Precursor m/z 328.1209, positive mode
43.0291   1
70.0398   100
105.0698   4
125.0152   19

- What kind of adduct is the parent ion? [M+H]+
- Empirical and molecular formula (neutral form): C18H18ClN3O
- What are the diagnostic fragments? 125.0152 = chlorobenzyl
- Best-matching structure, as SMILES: CC(O)(c1ccccc1)C(Cc1ccc(Cl)cc1)n1cncn1
- What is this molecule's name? Brassinazole
- Which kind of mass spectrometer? Orbitrap ID-X
- CE: NCE 60%
